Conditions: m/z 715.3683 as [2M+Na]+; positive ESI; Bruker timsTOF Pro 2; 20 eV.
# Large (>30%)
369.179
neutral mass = 346.1893
formula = C19H26N2O4
fragments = 369.179 C19H26N2NaO4+
